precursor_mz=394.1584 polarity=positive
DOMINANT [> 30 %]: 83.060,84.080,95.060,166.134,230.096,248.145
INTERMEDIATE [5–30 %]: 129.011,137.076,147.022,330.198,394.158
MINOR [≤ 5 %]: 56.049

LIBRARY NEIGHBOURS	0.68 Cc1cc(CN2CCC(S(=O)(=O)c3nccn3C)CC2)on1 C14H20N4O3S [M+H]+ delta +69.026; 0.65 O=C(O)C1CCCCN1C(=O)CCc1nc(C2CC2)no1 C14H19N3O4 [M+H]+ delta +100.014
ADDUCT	[M+H]+
FORMULA	C19H24FN3O3S
DIAGNOSTIC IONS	84.080 = tetrahydropyridinium (piperidine type)
SMILES	n1(C)ccnc1S(=O)(=O)C1CCN(C(=O)CCc2ccc(F)c(C)c2)CC1
INSTRUMENT	Orbitrap ID-X
COLLISION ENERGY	NCE 30%
